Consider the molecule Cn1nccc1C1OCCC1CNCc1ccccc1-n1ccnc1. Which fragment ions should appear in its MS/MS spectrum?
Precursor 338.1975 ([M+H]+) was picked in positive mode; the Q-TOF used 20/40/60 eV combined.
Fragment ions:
over 30% at m/z 157.077 / 186.103 / 338.198.
5 to 30% at m/z 103.055 / 130.066 / 153.103 / 155.061 / 156.068 / 169.076.
up to 5% at m/z 123.092 / 145.077.
CCS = 175.0
